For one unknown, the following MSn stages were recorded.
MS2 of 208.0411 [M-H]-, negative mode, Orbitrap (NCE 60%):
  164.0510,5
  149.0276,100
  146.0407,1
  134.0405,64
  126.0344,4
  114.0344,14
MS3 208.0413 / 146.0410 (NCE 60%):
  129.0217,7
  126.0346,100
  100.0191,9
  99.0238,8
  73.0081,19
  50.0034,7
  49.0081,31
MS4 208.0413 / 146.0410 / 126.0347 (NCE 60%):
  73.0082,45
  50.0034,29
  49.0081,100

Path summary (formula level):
C10H7FNO3-, minus CH2O3 gives C9H5FN-, minus FH gives C9H4N-
formula: C10H8FNO3
smiles: O=C(O)CN1C(=O)Cc2cc(F)ccc21
